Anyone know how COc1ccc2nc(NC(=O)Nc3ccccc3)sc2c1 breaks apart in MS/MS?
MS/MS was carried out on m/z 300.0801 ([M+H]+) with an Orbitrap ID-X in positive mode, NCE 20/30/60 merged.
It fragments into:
{"masses": [138.0248,150.0249,166.0198,181.0432,207.0226,300.0808],
 "heights": [7,2,49,100,8,11]}
